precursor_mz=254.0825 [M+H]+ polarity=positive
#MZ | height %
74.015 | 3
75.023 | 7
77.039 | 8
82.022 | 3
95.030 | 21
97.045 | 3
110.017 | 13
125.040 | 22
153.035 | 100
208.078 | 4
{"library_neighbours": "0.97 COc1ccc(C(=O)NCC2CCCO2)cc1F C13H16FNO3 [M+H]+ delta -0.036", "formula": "C12H12FNO4", "fragments": "153.035 C8H6FO2+, 125.040 C7H6FO+, 95.030 C6H4F+", "smiles": "COc1cc(C(=O)NC2(C(=O)O)CC2)ccc1F", "instrument": "Bruker timsTOF Pro 2", "collision_energy": "stepped 20/40/60 eV", "ccs": "152.5"}
